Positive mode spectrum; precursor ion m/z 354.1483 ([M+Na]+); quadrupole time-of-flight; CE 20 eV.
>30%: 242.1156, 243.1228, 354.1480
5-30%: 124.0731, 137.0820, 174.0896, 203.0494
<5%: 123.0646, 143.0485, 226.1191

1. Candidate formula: C19H22FNO3
2. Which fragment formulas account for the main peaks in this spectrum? 243.1228 C13H18NNaO2+; 242.1156 C13H17NNaO2+; 124.0731 C5H11NNaO+
3. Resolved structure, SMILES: CN(CCc1ccccc1O)C(=O)C(C)(C)Oc1ccc(F)cc1
